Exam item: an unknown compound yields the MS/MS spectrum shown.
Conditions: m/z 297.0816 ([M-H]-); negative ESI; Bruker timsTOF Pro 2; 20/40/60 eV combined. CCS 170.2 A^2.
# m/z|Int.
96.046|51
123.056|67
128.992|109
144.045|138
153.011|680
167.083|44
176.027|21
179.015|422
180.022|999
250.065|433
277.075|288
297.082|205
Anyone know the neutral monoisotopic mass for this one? 298.0884. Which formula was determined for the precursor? C14H15ClFN2O2-. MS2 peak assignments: 277.075 C14H14ClN2O2-, 250.065 C13H13ClNO2-, 180.022 C9H7ClNO-, 144.045 C9H6NO-, 128.992 C6H3ClF-. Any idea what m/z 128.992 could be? C6H3ClF-. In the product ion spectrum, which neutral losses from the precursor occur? FH (hydrogen fluoride) to 277.075. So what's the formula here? C14H16ClFN2O2. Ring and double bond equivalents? 7. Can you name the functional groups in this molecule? amide; lactam; benzene ring; aryl fluoride; aryl chloride. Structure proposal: CC(NC(=O)C1CCCC(=O)N1)c1cc(Cl)ccc1F. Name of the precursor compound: (2R)-N-[(1R)-1-(5-chloro-2-fluorophenyl)ethyl]-6-oxopiperidine-2-carboxamide.
